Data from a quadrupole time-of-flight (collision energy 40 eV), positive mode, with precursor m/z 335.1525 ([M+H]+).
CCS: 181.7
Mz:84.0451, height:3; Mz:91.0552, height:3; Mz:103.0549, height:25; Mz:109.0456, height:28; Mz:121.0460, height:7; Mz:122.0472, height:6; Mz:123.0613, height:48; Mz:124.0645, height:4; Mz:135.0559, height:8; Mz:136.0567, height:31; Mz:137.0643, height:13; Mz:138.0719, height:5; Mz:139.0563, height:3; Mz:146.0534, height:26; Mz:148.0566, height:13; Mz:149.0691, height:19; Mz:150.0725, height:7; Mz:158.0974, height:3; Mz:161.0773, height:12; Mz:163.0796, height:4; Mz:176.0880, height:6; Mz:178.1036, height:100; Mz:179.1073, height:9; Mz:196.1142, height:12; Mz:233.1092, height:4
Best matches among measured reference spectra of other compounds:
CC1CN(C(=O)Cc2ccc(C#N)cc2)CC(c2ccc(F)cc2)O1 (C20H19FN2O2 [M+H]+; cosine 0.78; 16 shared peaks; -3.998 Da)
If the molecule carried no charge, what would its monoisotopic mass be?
334.1441
Candidate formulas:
C16H19FN4O3 (+3.3 ppm), C16H22N4O2S (-3.4 ppm), C14H16F2N8 (-4.1 ppm), C9H22N10S2 (-5.4 ppm); 54 CHNOPSFCl formulas within 10 ppm
Candidate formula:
C16H19FN4O3
Inferred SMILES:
O=C(NCc1nonc1C)N1CC(C)OC(c2ccc(F)cc2)C1
